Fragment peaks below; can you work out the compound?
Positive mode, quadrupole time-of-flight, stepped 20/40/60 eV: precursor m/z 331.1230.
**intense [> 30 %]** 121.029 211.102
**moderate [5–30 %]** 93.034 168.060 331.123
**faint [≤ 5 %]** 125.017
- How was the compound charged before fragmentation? [M+H]+
- Precursor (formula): C16H19N4O2S+
- What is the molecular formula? C16H18N4O2S
- Ring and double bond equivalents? 10
- Proposed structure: O=C(c1ccc(O)cc1)N1CCN(c2nnc(C3CC3)s2)CC1
